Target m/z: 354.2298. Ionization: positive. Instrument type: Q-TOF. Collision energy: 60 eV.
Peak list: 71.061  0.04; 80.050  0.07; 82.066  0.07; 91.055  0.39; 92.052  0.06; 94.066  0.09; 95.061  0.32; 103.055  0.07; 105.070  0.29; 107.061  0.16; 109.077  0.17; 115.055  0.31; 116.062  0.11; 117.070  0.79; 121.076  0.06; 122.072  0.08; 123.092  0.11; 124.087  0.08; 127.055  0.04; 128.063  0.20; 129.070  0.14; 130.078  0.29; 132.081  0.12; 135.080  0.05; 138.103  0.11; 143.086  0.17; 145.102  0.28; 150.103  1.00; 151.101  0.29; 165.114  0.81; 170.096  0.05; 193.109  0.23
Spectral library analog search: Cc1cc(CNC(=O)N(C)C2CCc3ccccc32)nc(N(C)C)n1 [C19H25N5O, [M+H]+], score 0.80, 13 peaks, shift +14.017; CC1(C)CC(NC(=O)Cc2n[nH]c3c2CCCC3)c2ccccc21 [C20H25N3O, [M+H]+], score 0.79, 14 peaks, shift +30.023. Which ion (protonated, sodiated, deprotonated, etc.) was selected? [M+H]+. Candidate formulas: C17H36FNOS2 (+0.8 ppm), C18H32N3O2P (-2.0 ppm), C19H32ClN3O (-2.5 ppm), C20H27N5O (+2.7 ppm); 21 CHNOPSFCl formulas within 10 ppm. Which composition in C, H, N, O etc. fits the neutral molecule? C20H27N5O. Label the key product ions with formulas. 165.114 C8H13N4+; 150.103 C8H12N3+; 117.070 C9H9+; 95.061 C5H7N2+; 91.055 C7H7+. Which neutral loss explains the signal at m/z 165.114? C12H15NO. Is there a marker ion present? 91.055 = benzyl/tropylium. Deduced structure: CCC1c2ccccc2CCN1C(=O)NCc1cc(C)nc(N(C)C)n1.
